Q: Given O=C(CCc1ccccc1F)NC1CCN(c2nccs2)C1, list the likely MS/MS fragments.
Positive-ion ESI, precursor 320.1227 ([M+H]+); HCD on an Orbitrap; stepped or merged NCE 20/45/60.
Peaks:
103.0539 (19, C8H7+), 109.0446 (14, C7H6F+), 113.0166 (6, C4H5N2S+), 123.0602 (48, C8H8F+), 125.0166 (4, C5H5N2S+), 153.0479 (34, C7H9N2S+), 170.0746 (57, C7H12N3S+), 320.1226 (100, C16H19FN3OS+)
